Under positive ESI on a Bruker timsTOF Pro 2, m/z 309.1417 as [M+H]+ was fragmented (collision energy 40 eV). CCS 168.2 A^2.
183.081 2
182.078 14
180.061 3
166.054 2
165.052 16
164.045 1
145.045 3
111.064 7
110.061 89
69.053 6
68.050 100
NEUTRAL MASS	308.1336
FORMULA	C16H18F2N2O2
GROUPS	alcohol, tertiary amine, benzene ring, pyrrolidine, aryl fluoride
SMILES	Cc1noc(C)c1CN1CC(O)CC1c1ccc(F)c(F)c1
